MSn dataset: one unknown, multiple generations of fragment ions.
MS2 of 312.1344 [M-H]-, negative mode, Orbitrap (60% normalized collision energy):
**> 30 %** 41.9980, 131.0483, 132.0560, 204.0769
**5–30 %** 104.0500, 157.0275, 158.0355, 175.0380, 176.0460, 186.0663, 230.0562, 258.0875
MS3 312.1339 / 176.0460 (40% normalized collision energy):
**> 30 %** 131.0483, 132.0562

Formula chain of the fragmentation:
C17H18N3O3-, minus C9H12O gives C8H6N3O2-
Q: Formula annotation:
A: C17H19N3O3
Q: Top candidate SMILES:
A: CCOC(=O)c1cnn2ccc(NC(=O)C3CC=CCC3)cc12
